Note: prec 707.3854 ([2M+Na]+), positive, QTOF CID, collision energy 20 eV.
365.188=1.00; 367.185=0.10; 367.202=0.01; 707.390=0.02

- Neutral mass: 342.1977
- MolecularFormula: C17H30N2O3S
